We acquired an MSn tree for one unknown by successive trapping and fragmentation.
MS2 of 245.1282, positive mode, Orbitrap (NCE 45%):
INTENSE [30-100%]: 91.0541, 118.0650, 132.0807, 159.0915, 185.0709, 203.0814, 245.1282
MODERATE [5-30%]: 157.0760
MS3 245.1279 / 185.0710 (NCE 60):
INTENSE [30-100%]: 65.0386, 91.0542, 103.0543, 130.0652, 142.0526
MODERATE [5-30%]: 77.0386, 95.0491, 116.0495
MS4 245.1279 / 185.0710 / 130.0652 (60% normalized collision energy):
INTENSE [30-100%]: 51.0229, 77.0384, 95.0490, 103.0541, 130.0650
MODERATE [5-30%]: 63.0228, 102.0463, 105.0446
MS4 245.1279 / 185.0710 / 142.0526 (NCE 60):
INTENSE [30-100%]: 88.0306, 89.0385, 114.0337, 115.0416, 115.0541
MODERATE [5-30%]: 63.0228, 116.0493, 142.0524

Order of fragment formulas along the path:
C14H17N2O2+, minus C3H8O gives C11H9N2O+, minus C2HNO gives C9H8N+
C14H17N2O2+, minus C3H8O gives C11H9N2O+, minus C2H3O gives C9H6N2+
- How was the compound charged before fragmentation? [M+H]+
- Based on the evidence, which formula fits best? C14H16N2O2
- Structure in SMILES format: c1(C)ccccc1-n1ncc(C(=O)O)c1C(C)C
